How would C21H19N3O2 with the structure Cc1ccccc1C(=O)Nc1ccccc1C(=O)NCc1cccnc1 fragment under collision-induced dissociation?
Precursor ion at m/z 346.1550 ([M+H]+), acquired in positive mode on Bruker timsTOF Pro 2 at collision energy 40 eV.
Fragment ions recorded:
238.0872; 14 / 146.0242; 12 / 119.0495; 100 / 109.0767; 10 / 91.0547; 38
Collision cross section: 174.3
